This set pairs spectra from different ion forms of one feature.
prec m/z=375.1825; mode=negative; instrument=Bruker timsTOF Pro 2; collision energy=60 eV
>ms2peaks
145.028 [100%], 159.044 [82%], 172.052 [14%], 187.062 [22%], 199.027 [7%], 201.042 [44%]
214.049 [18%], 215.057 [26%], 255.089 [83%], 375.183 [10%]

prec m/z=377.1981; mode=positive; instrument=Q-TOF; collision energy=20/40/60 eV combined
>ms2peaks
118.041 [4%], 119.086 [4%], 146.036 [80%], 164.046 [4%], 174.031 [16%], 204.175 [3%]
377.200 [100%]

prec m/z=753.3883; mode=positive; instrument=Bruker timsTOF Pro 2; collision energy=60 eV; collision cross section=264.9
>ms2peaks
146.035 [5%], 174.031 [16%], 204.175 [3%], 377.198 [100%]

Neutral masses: 376.1898 from 375.1825 as [M-H]-; 376.1908 from 377.1981 as [M+H]+; 376.1905 from 753.3883 as [2M+H]+.
- Elemental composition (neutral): C22H24N4O2
- Dominant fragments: from the [M+H]+ precursor, 204.175 C14H22N+, 174.031 C8H4N3O2+, 146.036 C7H4N3O+, 119.086 C9H11+, 118.041 C6H4N3+
- Any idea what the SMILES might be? Cc1ccc(CC2CCN(C(=O)c3cc4c(=O)[nH]cnc4cn3)CC2)cc1C
